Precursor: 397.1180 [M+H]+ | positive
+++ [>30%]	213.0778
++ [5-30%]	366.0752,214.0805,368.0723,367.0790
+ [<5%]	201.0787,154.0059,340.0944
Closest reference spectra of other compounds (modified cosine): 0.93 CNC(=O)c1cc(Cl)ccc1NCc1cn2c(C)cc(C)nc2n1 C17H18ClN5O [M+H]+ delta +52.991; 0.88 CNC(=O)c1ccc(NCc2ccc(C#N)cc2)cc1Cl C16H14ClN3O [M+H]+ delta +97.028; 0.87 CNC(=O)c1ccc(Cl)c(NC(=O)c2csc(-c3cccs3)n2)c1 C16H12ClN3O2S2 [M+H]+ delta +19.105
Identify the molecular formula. C19H17ClN6O2
State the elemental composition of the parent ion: C19H18ClN6O2+
Best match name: 2-chloro-N-methyl-4-[({4-methyl-5-oxo-4H,5H-[1,2,4]triazolo[4,3-a]quinazolin-1-yl}methyl)amino]benzamide
Predicted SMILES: c1(C(=O)NC)ccc(NCc2nnc3n(C)c(=O)c4ccccc4n23)cc1Cl
Instrument: Bruker timsTOF Pro 2
Which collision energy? 20 eV
CCS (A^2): 191.8
